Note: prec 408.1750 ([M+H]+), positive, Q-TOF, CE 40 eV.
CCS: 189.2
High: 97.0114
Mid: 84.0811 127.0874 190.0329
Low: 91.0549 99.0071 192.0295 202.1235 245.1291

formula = C23H25N3O2S
smiles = O=C(NC1CCCN(C(=O)Cc2ccccc2)C1)c1cccn1Cc1cccs1
